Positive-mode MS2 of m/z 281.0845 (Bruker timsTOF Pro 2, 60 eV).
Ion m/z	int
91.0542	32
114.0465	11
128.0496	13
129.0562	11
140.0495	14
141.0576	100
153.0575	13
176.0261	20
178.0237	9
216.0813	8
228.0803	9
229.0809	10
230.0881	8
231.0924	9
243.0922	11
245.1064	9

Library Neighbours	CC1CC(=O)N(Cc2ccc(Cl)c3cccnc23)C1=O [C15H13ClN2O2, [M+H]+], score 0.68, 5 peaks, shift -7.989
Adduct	[M+H-H2O]+
Formula	C17H15ClN2O
Fragments	176.0261 C10H7ClN+, 141.0576 C10H7N+, 91.0542 C7H7+
Diagnostic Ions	91.0542 = benzyl/tropylium
Smiles	OCc1ccccc1NCc1cc(Cl)cc2cccnc12
Name	(2-{[(6-chloroquinolin-8-yl)methyl]amino}phenyl)methanol
